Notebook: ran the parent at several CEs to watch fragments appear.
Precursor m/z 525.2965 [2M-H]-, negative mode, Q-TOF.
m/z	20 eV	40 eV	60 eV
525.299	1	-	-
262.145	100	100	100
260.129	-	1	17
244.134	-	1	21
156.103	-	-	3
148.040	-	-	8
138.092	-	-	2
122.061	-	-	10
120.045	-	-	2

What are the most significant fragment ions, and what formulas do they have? 262.145 C15H20NO3-; 244.134 C15H18NO2-. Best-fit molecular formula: C15H21NO3. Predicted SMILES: C1CCCC(O)C1CC(=O)NCc1cccc(O)c1. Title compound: 2-[(1S,2R)-2-hydroxycyclohexyl]-N-[(3-hydroxyphenyl)methyl]acetamide.
